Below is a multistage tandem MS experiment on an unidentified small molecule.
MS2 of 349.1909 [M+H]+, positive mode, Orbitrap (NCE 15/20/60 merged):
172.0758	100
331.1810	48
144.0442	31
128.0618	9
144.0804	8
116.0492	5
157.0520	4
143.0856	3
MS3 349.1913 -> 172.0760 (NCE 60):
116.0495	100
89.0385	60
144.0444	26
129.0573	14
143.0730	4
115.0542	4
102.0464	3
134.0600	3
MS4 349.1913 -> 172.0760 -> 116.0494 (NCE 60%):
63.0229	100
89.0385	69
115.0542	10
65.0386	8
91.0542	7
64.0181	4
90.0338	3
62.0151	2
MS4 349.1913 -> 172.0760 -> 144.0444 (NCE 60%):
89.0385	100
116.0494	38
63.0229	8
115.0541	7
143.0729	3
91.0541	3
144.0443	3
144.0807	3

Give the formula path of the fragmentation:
C22H25N2O2+ -(C11H15NO)-> C11H10NO+ -(C3H4O)-> C8H6N+
C22H25N2O2+ -(C11H15NO)-> C11H10NO+ -(C2H4)-> C9H6NO+
Question: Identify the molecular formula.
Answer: C22H24N2O2
Question: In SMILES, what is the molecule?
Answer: CCn1cc(C(=O)NCC2(C(O)c3ccccc3)CC2)c2ccccc21
